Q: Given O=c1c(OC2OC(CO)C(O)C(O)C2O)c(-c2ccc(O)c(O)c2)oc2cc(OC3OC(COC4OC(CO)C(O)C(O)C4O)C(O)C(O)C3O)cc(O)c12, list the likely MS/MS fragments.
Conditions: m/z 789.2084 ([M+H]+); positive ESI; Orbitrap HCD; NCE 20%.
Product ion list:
strong (>30%): 303.0502 465.1031
weak (<5%): 85.0279 145.0490 305.1092
